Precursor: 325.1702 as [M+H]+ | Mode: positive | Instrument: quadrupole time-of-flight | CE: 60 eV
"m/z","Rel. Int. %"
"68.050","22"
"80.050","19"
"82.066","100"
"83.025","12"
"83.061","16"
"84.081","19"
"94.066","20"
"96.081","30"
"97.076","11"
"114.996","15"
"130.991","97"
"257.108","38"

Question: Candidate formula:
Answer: C15H24N4O2S
Question: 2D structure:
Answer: CN1CC2CCC(C1)N2S(=O)(=O)c1cnn(C2CCCC2)c1
